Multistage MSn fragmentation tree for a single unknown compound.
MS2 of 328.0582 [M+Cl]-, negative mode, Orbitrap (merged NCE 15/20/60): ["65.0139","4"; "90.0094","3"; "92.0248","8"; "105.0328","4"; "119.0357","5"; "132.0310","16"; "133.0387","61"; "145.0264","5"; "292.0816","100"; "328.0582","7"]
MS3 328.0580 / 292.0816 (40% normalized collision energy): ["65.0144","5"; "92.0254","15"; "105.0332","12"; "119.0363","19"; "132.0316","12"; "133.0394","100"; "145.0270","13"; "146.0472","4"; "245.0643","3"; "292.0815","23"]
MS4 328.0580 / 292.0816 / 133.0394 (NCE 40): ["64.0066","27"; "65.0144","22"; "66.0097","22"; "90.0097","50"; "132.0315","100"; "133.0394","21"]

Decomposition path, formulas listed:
C13H10ClF3N5-, minus ClH gives C13H9F3N5-, minus C8H6F3 gives C5H3N5-
Elemental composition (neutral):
C13H10F3N5
SMILES:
FC(F)(F)c1cccc(CNc2ncnc3[nH]ncc23)c1
